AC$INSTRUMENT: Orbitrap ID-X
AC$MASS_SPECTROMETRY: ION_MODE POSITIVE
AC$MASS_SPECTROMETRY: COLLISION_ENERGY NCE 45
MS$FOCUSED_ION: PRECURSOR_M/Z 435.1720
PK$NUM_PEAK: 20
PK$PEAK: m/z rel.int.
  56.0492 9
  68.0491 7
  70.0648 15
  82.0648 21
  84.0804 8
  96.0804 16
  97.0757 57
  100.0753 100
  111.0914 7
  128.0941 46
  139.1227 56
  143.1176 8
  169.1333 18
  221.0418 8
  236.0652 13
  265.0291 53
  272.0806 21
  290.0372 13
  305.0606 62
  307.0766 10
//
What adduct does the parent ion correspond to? [M+H]+
Suggest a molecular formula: C23H25F3N2OS
Proposed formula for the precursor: C23H26F3N2OS+
Write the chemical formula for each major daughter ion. 305.0606 C17H12F3S+; 100.0753 C5H10NO+; 97.0757 C5H9N2+
Chemical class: Benzothiopyrans / 1-benzothiopyrans
Top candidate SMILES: c1cccc2c1Sc1ccc(C(F)(F)F)cc1C2=CCCN1CCN(CCO)CC1
Which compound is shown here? Flupenthixol
